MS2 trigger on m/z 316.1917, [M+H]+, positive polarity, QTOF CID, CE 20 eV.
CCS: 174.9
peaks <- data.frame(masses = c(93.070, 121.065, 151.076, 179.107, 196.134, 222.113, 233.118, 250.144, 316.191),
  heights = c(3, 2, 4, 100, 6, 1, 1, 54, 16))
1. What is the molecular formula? C19H25NO3
2. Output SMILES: COc1ccc(CC(C)NC(=O)C2CC3C=CC2C3)cc1OC
